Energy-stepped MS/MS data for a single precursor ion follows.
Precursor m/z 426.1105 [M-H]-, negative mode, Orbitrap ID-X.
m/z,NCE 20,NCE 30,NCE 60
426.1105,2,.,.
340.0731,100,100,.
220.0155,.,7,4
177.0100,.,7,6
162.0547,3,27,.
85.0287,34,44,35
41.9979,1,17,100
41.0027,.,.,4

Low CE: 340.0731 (C19H15ClNO3-) most intense. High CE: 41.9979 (CNO-) most intense.
{"fragments": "340.0731 C19H15ClNO3-, 41.9979 CNO-", "formula": "C23H22ClNO5", "smiles": "CC(C)(Oc1ccc(CCNC(=O)c2ccc(-c3ccc(Cl)cc3)o2)cc1)C(=O)O", "name": "2-[4-(2-{[5-(4-chlorophenyl)-2-furoyl]amino}ethyl)phenoxy]-2-methylpropanoic acid"}
